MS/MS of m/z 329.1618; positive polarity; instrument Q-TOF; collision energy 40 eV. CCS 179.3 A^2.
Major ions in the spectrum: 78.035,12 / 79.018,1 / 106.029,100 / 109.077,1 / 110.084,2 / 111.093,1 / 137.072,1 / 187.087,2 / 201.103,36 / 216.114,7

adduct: [M+H]+
formula: C17H20N4O3
name: 5-({3-[(3-cyclopropyl-1,2,4-oxadiazol-5-yl)methyl]-3-hydroxypiperidin-1-yl}methyl)furan-2-carbonitrile
smiles: N#Cc1ccc(CN2CCCC(O)(Cc3nc(C4CC4)no3)C2)o1
